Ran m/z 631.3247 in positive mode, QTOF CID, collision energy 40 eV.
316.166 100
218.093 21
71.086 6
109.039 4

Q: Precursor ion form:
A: [2M+H]+
Q: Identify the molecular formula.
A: C17H21N3O3
Q: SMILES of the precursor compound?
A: c1(OC(=O)C(CC)CC)ccc(NC(=O)c2cnn(C)c2)cc1
Q: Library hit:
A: 4-(1-methyl-1H-pyrazole-4-amido)phenyl 2-ethylbutanoate
